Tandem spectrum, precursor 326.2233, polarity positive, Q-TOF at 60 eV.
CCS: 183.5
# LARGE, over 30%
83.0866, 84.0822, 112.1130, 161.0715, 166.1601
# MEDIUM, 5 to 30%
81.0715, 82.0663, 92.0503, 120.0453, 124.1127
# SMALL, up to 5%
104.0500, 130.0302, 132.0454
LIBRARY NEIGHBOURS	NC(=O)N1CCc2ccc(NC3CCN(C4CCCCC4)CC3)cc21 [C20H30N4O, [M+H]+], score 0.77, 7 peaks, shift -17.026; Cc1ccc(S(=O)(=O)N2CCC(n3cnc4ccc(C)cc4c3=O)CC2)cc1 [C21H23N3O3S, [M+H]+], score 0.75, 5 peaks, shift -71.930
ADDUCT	[M+H]+
NEUTRAL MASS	325.2154
FORMULA	C20H27N3O
RDBE	9
GROUPS	tertiary amine, benzene ring, pyrimidine
SMILES	Cn1c(CN(CC2CC2)C2CCCCC2)nc2ccccc2c1=O
